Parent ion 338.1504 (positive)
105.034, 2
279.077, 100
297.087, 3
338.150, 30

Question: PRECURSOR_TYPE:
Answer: [M+H]+
Question: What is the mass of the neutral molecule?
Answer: 337.1426
Question: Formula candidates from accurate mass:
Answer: C19H19N3O3 (+1.4 ppm), C13H21F2N3O5 (-5.3 ppm), C11H24ClN7OS (-6.0 ppm), C17H18F3N3O (+8.7 ppm); 50 CHNOPSFCl formulas within 10 ppm
Question: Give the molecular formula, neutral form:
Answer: C19H19N3O3
Question: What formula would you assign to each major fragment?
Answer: 279.077 C16H11N2O3+
Question: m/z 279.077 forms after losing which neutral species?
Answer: C3H9N
Question: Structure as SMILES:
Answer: CCN(C)C(=O)c1cccc(OCc2nnc(-c3ccccc3)o2)c1
Question: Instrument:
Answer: Bruker timsTOF Pro 2
Question: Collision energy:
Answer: 20 eV
Question: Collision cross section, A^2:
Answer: 181.0
